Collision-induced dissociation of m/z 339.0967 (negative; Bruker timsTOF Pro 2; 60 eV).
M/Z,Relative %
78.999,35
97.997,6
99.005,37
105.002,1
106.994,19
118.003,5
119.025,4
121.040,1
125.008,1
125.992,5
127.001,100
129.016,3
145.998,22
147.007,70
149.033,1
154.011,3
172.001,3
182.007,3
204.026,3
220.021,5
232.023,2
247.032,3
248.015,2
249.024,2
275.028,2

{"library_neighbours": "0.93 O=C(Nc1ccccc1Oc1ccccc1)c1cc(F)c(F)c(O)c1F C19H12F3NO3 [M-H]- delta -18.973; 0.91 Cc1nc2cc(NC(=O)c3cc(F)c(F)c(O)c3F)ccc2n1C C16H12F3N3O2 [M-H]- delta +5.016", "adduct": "[M-H]-", "formula": "C16H15F3N2O3", "smiles": "CCCOc1cc(CNC(=O)c2cc(F)c(F)c(O)c2F)ccn1"}
